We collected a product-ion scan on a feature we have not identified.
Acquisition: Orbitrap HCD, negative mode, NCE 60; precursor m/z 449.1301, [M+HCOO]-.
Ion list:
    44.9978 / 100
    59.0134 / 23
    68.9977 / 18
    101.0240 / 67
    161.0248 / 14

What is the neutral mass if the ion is [M+HCOO]-? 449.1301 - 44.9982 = 404.1319 Da.
5 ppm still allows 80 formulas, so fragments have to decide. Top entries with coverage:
C17H24O11 +0.1 ppm, 100%
C18H28O6S2 -2.1 ppm, 100%
C23H26Cl2O2 +2.3 ppm, 100%
Fragment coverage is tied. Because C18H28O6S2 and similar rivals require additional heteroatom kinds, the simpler C17H24O11 is chosen (+0.1 ppm; RDBE 6).
So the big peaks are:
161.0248 C9H5O3-, loss of C9H20O10
101.0240 C4H5O3-, loss of C14H20O10
68.9977 C3HO2-, loss of C15H24O11
59.0134 C2H3O2-, loss of C16H22O11; acetate or sugar cross-ring ion
44.9978 CHO2-, loss of C17H24O11
Likely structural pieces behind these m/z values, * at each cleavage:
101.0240 *OC=C(*)C(=O)OC
59.0134 *C(=O)OC
Organism(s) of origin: Gardenia jasminoides, Mussaenda pubescens, Rothmannia macrophylla, Rothmannia globosa, among others
Annotation: C(O)C1OC(OC2OC=C(C(=O)OC)C3C(O)C=C(CO)C23)C(O)C(O)C1O, C17H24O11
Note: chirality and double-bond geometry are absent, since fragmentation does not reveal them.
